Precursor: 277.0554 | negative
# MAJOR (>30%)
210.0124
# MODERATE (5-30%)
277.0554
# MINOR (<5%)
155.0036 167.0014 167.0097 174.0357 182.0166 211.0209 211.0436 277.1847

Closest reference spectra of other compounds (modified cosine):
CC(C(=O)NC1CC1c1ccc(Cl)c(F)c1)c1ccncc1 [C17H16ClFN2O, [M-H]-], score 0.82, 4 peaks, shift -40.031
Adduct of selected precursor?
[M-H]-
Based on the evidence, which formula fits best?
C14H12ClFN2O
Elemental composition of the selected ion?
C14H11ClFN2O-
Determine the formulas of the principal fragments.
210.0124 C10H6ClFNO-; 182.0166 C9H6ClFN-
Which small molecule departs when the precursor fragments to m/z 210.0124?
C4H5N
In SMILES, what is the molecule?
c1c(C2CC2NC(=O)C2(C#N)CC2)ccc(Cl)c1F
Instrument:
Bruker timsTOF Pro 2
Energy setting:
stepped 20/40/60 eV
CCS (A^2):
186.2
